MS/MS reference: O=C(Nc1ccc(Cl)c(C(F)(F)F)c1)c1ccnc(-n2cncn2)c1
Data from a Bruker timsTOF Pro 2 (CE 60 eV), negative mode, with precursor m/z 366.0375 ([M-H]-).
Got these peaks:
68.0262, 100;
135.9998, 6;
145.0519, 9;
156.0072, 9;
184.0007, 4;
219.9790, 4
CCS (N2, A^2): 178.0
